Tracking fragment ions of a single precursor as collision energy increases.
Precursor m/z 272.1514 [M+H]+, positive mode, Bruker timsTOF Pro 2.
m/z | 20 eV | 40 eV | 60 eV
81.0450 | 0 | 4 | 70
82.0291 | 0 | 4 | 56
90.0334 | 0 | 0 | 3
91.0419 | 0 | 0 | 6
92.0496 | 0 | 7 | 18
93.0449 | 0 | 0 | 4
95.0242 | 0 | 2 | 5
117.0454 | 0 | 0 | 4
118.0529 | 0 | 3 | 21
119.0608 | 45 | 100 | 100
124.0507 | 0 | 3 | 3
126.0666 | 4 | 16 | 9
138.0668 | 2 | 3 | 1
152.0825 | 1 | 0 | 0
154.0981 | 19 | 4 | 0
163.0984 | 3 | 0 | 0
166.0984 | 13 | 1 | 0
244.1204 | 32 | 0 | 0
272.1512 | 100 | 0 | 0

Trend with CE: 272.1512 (C14H18N5O+) dominant early, 119.0608 (C7H7N2+) dominant late.
Formula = C14H17N5O
Smiles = N(C)(Cc1cnn(CC#C)c1)c1cc(OCC)ncn1
